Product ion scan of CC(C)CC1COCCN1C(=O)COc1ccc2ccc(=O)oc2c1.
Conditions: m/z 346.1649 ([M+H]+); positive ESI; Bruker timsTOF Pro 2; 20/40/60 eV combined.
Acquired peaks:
x=85.053 y=0.19 "C4H7NO+"
x=86.061 y=0.10 "C4H8NO+"
x=89.039 y=0.11
x=100.076 y=0.15 "C5H10NO+"
x=129.079 y=0.08 "C6H11NO2+"
x=145.029 y=0.08 "C9H5O2+"
x=147.045 y=0.08 "C9H7O2+"
x=170.118 y=0.14 "C9H16NO2+"
x=175.040 y=0.32 "C10H7O3+"
x=246.077 y=0.46 "C13H12NO4+"
x=264.087 y=0.16 "C13H14NO5+"
x=346.166 y=1.00 "C19H24NO5+"
